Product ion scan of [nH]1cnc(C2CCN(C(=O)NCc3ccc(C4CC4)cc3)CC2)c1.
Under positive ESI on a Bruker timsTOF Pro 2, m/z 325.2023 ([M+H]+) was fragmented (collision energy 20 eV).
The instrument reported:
peak 131.0862 100 / peak 150.1038 4 / peak 152.1192 6 / peak 178.0981 62 / peak 282.1971 12 / peak 308.1763 3 / peak 325.2028 53
